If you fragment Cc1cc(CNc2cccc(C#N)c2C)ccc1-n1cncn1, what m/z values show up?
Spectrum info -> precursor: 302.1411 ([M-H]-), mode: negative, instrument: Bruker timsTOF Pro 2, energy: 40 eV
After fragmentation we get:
Minor (below 5%)	130.0661 273.1149
Moderate (5-30%)	68.0261 116.0502 117.0448 130.0535 131.0607 143.0612 144.0670 157.0644
Major (above 30% of base peak)	141.0449 158.0721
